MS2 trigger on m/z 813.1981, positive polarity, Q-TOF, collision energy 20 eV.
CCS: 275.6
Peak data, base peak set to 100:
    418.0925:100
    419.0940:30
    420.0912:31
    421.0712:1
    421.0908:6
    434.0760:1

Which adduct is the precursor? [2M+Na]+
Neutral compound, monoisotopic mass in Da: 395.1037
Anyone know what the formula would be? C21H18ClN3O3
Fragment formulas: 418.0925 C21H18ClN3NaO3+
